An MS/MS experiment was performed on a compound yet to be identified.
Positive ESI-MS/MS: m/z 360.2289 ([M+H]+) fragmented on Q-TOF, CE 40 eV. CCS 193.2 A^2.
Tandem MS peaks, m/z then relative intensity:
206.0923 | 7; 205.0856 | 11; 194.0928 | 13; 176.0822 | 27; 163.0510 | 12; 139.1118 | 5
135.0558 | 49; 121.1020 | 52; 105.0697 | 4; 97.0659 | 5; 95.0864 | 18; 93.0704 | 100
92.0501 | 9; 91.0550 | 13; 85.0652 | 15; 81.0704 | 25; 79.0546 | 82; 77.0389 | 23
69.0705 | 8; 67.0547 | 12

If [M+H]+ is correct, the neutral compound is 360.2289 - 1.0073 = 359.2216 Da.
formula_candidates=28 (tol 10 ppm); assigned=C20H29N3O3; error=+2.0 ppm; rdbe=8
Sub-formulas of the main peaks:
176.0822 C9H10N3O+, loss of C11H20O2
135.0558 C7H7N2O+, loss of C13H23NO2
121.1020 C9H13+, loss of C11H17N3O3
93.0704 C7H9+, loss of C13H21N3O3
79.0546 C6H7+, loss of C14H23N3O3
Bond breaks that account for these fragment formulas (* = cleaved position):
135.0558 *c1cc(C)c(C(N)=O)cn1
121.1020 *C1CC(*)C12CCCCC2
79.0546 *C1(*)CCCCC1
These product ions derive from CCOC1CC(N(C)C(=O)c2cc(C)c(C(N)=O)cn2)C12CCCCC2, molecular formula C20H29N3O3.
